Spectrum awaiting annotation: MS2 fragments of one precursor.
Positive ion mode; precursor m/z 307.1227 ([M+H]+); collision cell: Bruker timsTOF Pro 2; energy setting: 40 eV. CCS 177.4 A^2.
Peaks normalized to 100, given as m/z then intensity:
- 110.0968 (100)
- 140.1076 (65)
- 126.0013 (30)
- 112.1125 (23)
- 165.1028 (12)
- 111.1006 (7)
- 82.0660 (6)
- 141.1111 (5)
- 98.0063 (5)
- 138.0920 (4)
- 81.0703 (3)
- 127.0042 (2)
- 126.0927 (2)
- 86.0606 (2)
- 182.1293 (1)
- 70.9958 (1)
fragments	140.1076 C8H14NO+, 138.0920 C8H12NO+, 112.1125 C7H14N+, 110.0968 C7H12N+, 98.0063 C4H4NS+, 82.0660 C5H8N+
formula	C14H18N4O2S
smiles	Cc1ncsc1-c1nc(C2CN3CCCCC3CO2)no1
